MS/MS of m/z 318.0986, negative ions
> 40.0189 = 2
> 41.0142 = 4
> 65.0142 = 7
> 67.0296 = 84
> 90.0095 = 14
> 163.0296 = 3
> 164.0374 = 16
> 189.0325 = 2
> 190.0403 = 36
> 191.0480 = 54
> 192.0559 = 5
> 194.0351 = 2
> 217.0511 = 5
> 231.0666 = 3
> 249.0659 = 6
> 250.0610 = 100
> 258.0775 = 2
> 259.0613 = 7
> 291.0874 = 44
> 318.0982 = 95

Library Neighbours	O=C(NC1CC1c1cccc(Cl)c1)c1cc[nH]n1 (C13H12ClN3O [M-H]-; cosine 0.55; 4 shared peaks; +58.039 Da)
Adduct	[M-H]-
Formula	C17H13N5O2
Fragments	291.0874 C16H11N4O2-, 259.0613 C15H7N4O-, 164.0374 C11H4N2-
Smiles	COC(=O)c1cc2c([nH]c3ccccc32)c(-c2ccnc(N)n2)n1
Instrument	Orbitrap ID-X, MSn scans merged into one pseudo-MS2
Collision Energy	merged NCE 20/40/45/60
